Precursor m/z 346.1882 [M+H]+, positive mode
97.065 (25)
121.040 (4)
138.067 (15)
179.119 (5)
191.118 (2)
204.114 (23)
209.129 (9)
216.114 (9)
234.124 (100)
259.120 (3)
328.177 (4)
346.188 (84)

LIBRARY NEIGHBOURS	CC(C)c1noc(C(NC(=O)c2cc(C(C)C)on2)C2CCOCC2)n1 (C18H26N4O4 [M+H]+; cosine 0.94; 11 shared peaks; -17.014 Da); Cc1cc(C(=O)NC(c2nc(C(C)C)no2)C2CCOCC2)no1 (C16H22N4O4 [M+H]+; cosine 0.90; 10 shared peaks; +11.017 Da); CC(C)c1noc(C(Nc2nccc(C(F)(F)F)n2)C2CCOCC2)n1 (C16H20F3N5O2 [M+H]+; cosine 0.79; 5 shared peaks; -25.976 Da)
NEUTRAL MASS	345.1801
FORMULA	C17H23N5O3
FRAGMENTS	234.124 C12H16N3O2+; 216.114 C12H14N3O+; 209.129 C11H17N2O2+; 204.114 C11H14N3O+; 179.119 C10H15N2O+; 138.067 C6H8N3O+; 121.040 C6H5N2O+; 97.065 C6H9O+
SMILES	Cc1cnc(C(=O)NC(c2nc(C(C)C)no2)C2CCOCC2)cn1
NAME	5-methyl-N-[(oxan-4-yl)[3-(propan-2-yl)-1,2,4-oxadiazol-5-yl]methyl]pyrazine-2-carboxamide
INSTRUMENT	Bruker timsTOF Pro 2
COLLISION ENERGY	20 eV
CCS	185.9
